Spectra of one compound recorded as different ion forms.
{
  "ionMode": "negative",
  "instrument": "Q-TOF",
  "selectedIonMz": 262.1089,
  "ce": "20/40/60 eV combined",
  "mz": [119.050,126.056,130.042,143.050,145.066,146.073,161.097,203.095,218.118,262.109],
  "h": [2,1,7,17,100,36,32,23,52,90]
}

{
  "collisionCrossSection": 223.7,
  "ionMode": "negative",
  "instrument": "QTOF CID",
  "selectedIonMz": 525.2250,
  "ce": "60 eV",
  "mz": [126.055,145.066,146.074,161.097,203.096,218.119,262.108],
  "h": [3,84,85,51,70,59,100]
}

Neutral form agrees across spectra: 263.1162 from 262.1089 as [M-H]-; 263.1161 from 525.2250 as [2M-H]-.
Q: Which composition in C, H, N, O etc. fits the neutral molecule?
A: C14H17NO4
Q: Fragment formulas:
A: from the [M-H]- precursor, 218.118 C13H16NO2-; 203.095 C12H13NO2-; 161.097 C11H13O-; 146.073 C10H10O-; 145.066 C10H9O-
Q: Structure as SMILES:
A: COc1ccc(C2C(C(=O)O)CCC(=O)N2C)cc1
Q: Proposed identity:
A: 2-(4-methoxyphenyl)-1-methyl-6-oxopiperidine-3-carboxylic acid
